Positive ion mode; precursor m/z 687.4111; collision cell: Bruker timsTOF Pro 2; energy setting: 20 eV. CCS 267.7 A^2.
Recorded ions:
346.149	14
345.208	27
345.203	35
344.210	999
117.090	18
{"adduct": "[2M+H]+", "formula": "C18H25N5O2", "smiles": "CC(C)CNC(=O)N1CCCC(C(=O)Nc2cccc3[nH]cnc23)C1"}
